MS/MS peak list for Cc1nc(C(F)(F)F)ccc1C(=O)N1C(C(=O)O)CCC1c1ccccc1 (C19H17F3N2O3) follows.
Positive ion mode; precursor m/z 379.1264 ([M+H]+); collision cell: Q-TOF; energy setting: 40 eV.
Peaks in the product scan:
129.070   74 [C10H9+]
142.047   39 [C7H6F2N+]
144.081   200 [C10H10N+]
146.097   129 [C10H12N+]
160.038   203 [C7H5F3N+]
161.044   137 [C7H6F3N+]
168.026   69 [C8H4F2NO+]
170.042   126
188.032   818 [C8H5F3NO+]
190.048   999 [C8H7F3NO+]
190.087   144
192.103   63
205.059   27 [C8H8F3N2O+]
217.059   37 [C9H8F3N2O+]
333.121   54 [C18H16F3N2O+]
379.126   96 [C19H18F3N2O3+]
Collision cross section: 178.3
